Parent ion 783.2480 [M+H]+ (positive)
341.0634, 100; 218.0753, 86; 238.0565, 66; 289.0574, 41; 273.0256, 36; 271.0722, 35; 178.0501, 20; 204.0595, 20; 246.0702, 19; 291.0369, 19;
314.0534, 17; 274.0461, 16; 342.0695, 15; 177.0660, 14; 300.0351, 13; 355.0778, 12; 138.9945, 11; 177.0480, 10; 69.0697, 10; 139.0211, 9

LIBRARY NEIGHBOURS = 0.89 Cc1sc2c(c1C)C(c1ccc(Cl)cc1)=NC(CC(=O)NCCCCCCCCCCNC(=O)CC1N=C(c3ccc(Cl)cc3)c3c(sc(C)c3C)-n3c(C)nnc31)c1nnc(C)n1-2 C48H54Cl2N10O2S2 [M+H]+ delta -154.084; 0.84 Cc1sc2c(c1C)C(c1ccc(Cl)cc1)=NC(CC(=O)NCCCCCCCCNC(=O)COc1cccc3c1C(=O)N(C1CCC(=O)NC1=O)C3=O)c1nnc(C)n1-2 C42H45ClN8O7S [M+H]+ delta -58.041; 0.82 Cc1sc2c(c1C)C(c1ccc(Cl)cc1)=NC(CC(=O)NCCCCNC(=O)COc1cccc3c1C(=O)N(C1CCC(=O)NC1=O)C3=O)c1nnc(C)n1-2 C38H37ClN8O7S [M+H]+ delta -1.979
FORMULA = C39H39ClN8O6S
FRAGMENTS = 355.0778 C18H16ClN4S+, 246.0702 C12H12N3OS+, 218.0753 C11H12N3S+, 204.0595 C10H10N3S+, 177.0660 C9H9N2O2+
SMILES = Cc1sc2c(c1C)C(c1ccc(Cl)cc1)=NC(CC(=O)NCCCCCC(=O)NCc1cccc3c1C(=O)N(C1CCC(=O)NC1=O)C3=O)c1nnc(C)n1-2
NAME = PROTAC BET Degrader-10
INSTRUMENT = Orbitrap ID-X
COLLISION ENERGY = NCE 60
